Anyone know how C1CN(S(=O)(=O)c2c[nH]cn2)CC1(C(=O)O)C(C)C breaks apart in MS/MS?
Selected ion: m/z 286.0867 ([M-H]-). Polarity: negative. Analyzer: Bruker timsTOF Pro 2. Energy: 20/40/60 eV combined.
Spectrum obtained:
Ion m/z	abundance %	annotation
286.0865	100	C11H16N3O4S-
242.0966	58	C10H16N3O2S-
146.0029	41	C3H4N3O2S-
77.9649	15	NO2S-
82.0168	8
129.9844	7	C3H2N2O2S-
67.0295	3	C3H3N2-
130.9923	2	C3H3N2O2S-
CCS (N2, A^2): 157.4
